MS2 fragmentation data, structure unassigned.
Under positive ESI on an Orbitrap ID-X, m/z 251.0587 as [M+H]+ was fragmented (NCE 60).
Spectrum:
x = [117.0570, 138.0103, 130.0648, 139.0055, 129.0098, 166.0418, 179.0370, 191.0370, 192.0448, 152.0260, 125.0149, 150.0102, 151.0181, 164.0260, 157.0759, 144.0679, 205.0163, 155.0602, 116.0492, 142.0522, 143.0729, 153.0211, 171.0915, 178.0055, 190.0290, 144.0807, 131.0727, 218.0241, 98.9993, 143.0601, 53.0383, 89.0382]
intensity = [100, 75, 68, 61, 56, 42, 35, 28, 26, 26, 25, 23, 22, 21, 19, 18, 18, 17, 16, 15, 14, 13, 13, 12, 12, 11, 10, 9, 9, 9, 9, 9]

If [M+H]+ is correct, the neutral compound is 251.0587 - 1.0073 = 250.0514 Da.
Candidates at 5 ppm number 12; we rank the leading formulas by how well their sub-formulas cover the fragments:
C12H11ClN2O2 +2.1 ppm, 100%
C11H11N2O3P +2.8 ppm, 97%
C10H7FN4O3 +4.8 ppm, 95%
C7H8F2N4O4 +0.2 ppm, 89%
C8H12FN2O4P -1.8 ppm, 75%
Final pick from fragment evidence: C12H11ClN2O2, at +2.1 ppm, RDBE 8.
Explaining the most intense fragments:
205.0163 C10H6ClN2O+, loss of C2H6O
192.0448 C10H9ClN2+, loss of C2H3O2
191.0370 C10H8ClN2+, loss of C2H4O2
179.0370 C9H8ClN2+, loss of C3H4O2
157.0759 C10H9N2+, loss of C2H3ClO2
144.0679 C9H8N2+, loss of C3H4ClO2
125.0149 C7H6Cl+, loss of C5H6N2O2; chlorobenzyl
Bond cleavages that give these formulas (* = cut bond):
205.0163 *C(=O)c1cnn(-c2ccc(Cl)cc2)c1*
192.0448 *Cc1c(*)cnn1-c1ccc(Cl)cc1
191.0370 *Cc1c(*)cnn1-c1ccc(Cl)cc1
179.0370 *c1cnn(-c2ccc(Cl)cc2)c1*
Compound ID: 1-(4-chlorophenyl)-5-ethyl-1H-pyrazole-4-carboxylic acid; molecular formula C12H11ClN2O2; SMILES CCc1c(C(=O)O)cnn1-c1ccc(Cl)cc1
